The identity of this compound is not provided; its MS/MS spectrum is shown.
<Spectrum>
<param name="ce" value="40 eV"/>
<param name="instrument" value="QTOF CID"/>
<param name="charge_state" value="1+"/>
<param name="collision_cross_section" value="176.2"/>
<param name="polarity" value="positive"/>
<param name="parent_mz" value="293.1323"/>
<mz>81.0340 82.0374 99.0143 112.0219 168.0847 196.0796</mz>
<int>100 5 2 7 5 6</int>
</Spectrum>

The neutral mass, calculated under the [M+H]+ assumption, is 293.1323 - 1.0073 = 292.1250 Da.
Mass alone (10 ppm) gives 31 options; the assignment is C15H20N2O2S, error +1.6 ppm, RDBE 7.
Fragment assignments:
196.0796 C10H14NOS+, loss of C5H7NO
168.0847 C9H14NS+, loss of C6H7NO2
112.0219 C5H6NS+, loss of C10H15NO2
81.0340 C5H5O+, loss of C10H16N2OS
Formula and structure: C15H20N2O2S; CC(C)CCc1csc(CC(=O)NCc2ccco2)n1
